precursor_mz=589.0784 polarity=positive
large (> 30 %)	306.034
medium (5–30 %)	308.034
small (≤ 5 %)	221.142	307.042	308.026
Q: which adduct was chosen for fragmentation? [2M+Na]+. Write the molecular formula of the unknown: C11H13N3O2S2. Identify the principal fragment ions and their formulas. 306.034 C11H13N3NaO2S2+. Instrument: Bruker timsTOF Pro 2. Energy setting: 20 eV. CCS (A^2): 230.1.
